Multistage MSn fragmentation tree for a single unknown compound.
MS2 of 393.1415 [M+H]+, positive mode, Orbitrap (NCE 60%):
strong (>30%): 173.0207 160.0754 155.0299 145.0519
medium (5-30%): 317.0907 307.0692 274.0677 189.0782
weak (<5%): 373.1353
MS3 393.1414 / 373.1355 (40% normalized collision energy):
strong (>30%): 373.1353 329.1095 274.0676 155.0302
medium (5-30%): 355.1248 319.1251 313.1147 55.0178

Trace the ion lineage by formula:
C20H20F3N2O3+, minus FH gives C20H19F2N2O3+
Proposed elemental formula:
C20H19F3N2O3
Structure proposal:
COc1ccc(NC(=O)c2cccc(C(F)(F)F)c2)cc1N1CCCCC1=O
